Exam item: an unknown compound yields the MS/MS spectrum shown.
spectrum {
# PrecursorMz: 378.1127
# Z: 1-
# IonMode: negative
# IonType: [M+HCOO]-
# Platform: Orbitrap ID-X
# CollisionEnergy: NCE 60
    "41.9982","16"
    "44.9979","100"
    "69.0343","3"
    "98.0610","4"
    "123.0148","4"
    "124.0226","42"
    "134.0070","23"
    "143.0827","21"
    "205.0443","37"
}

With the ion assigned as [M+HCOO]-, the free molecule has mass 378.1127 - 44.9982 = 333.1145.
34 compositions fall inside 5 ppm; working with C16H19N3O3S (-0.6 ppm; RDBE 9).
Interpreting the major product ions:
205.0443 C10H9N2OS-, loss of C7H11NO4
143.0827 C6H11N2O2-, loss of C11H9NO3S
134.0070 C7H4NS-, loss of C10H16N2O5
98.0610 C5H8NO-, loss of C12H12N2O4S
69.0343 C4H5O-, loss of C13H15N3O4S
41.9982 CNO-, loss of C16H20N2O4S; cyanate
Annotation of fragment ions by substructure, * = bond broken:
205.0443 *N(*)C(=O)CCc1nc2ccccc2s1
143.0827 *N1CCC(O)(C(N)=O)CC1
134.0070 *c1nc2ccccc2s1
98.0610 *N1CCC(*)(O)CC1
Taken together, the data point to NC(=O)C1(O)CCN(C(=O)CCc2nc3ccccc3s2)CC1 (C16H19N3O3S).
